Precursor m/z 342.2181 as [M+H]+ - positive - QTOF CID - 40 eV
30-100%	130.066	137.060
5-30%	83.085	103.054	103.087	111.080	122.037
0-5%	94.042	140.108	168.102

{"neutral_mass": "341.2103", "precursor_ion": "C20H28N3O2+", "formula": "C20H27N3O2", "smiles": "CCN(C(=O)CNC(=O)CC1CCCC1)C(C)c1ccc(C#N)cc1"}
